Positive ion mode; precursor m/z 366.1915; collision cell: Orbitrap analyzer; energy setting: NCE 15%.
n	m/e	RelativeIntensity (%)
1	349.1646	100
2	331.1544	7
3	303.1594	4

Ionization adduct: [M+NH4]+
Candidate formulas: C19H24O6 (+1.1 ppm), C14H25ClF4N2O (-4.2 ppm), C18H19F3N4 (+4.3 ppm); 33 CHNOPSFCl formulas within 5 ppm
What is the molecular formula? C19H24O6
Label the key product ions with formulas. 349.1646 C19H25O6+; 331.1544 C19H23O5+; 303.1594 C18H23O4+
